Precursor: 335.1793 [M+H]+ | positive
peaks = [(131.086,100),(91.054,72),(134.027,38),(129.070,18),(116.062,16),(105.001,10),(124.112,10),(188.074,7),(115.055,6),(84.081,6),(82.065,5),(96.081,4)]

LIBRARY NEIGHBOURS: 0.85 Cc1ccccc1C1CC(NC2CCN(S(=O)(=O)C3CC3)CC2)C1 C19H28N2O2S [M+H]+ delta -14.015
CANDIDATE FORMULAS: C18H26N2O2S (+1.6 ppm), C17H31ClO2S (-3.9 ppm), C10H25ClF2N6O2 (+7.4 ppm), C13H24F2N6S (-9.3 ppm), C8H21F3N8O3 (+9.4 ppm); 40 CHNOPSFCl formulas within 10 ppm
FORMULA: C18H26N2O2S
FRAGMENTS: 134.027 C4H8NO2S+; 131.086 C10H11+; 129.070 C10H9+; 116.062 C9H8+; 91.054 C7H7+
DIAGNOSTIC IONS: 91.054 = benzyl/tropylium; 84.081 = tetrahydropyridinium (piperidine type)
NAME: 1-(cyclopropanesulfonyl)-N-(3-phenylcyclobutyl)piperidin-4-amine
SMILES: O=S(=O)(C1CC1)N1CCC(NC2CC(c3ccccc3)C2)CC1
INSTRUMENT: Bruker timsTOF Pro 2
COLLISION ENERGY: 40 eV
CCS: 177.7
